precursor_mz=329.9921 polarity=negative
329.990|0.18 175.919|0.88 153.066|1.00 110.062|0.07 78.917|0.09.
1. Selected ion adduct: [M-H]-
2. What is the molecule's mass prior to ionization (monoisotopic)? 330.9990
3. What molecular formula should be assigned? C11H14BrN3O2S
4. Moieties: amide, urea, thiophene, aryl bromide
5. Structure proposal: NC(=O)CC1CC(NC(=O)Nc2cscc2Br)C1
6. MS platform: Bruker timsTOF Pro 2
7. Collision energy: 20 eV
8. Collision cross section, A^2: 167.1
